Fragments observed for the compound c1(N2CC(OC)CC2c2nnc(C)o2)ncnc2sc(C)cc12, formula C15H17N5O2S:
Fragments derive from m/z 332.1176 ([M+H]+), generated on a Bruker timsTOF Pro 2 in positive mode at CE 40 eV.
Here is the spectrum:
strong (>30%): 248.086 222.070 216.059 207.047 192.023 190.045 180.036
medium (5-30%): 332.118 291.092 218.075 179.053 178.044 152.108 151.033 150.025 149.018
